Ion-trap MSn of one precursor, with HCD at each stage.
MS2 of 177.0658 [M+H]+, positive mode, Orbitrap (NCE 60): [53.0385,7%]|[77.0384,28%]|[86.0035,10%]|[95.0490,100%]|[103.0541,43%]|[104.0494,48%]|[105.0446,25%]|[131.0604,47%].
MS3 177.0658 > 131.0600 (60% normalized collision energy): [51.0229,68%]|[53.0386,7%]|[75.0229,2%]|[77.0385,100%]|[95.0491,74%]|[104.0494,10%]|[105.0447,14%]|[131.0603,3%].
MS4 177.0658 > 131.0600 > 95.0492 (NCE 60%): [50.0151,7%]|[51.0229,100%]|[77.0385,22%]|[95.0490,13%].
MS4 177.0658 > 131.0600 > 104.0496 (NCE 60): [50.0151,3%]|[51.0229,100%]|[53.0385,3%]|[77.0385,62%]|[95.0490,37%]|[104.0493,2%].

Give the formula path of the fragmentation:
C9H9N2O2+ -(CH2O2)-> C8H7N2+ -(CHN)-> C7H6N+
1. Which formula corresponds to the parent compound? C9H8N2O2
2. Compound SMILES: O=C(O)Cn1ncc2ccccc21
